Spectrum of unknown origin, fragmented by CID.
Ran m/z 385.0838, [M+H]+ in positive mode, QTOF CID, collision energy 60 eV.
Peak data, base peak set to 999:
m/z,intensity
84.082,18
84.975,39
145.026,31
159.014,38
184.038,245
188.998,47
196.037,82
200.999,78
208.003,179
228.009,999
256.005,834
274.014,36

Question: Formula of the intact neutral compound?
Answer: C17H15F3N2O3S
Question: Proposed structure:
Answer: O=C(O)C1CCCN(C(=O)c2csc(-c3cccc(C(F)(F)F)c3)n2)C1
